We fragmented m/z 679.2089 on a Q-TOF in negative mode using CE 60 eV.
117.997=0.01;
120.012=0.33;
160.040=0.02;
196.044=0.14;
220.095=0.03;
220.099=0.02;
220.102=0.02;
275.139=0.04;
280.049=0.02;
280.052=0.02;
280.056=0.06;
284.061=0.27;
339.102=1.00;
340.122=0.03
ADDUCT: [2M-H]-
FORMULA: C15H20N2O5S
PRECURSOR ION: C30H39N4O10S2-
RDBE: 7
GROUPS: amide; sulfonamide; benzene ring
NAME: N-[(1,3-dioxan-2-yl)methyl]-3-[(prop-2-en-1-yl)sulfamoyl]benzamide
SMILES: C=CCNS(=O)(=O)c1cccc(C(=O)NCC2OCCCO2)c1
